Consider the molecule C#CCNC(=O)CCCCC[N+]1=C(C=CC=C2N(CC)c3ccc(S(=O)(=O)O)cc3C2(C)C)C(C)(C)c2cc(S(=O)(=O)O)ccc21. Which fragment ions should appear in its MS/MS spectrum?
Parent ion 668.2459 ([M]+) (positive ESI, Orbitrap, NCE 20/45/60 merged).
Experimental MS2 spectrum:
{"mass": [54.0339,56.0495,69.0699,110.0600,152.1071,180.0812,195.1045,196.1124,212.1076,252.0694,276.0697,668.2480],
 "relInt": [20.5,22.2,23.1,24.5,100.0,33.2,84.7,23.3,19.3,79.6,28.9,22.0]}
